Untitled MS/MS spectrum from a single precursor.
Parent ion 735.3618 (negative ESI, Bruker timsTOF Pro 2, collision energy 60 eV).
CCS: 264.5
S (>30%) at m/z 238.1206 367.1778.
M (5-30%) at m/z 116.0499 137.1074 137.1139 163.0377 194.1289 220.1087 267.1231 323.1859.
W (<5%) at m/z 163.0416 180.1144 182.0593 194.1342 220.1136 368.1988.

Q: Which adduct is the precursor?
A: [2M-H]-
Q: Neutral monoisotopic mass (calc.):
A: 368.1848
Q: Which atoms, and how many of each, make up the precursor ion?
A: C40H47N8O6-
Q: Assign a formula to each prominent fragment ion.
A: 367.1778 C20H23N4O3-; 238.1206 C11H16N3O3-; 220.1087 C11H14N3O2-; 194.1289 C10H16N3O-; 180.1144 C9H14N3O-; 137.1074 C8H13N2-; 116.0499 C8H6N-
Q: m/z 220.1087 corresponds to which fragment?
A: C11H14N3O2-
Q: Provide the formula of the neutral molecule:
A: C20H24N4O3
Q: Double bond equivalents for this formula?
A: 11
Q: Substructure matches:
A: carboxylic acid; amide; benzene ring; indole; pyrazole
Q: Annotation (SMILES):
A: Cc1cc(C(=O)NC(Cc2c[nH]c3ccccc23)C(=O)O)nn1C(C)(C)C
Q: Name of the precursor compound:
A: 2-[(1-tert-butyl-5-methyl-1H-pyrazol-3-yl)formamido]-3-(1H-indol-3-yl)propanoic acid
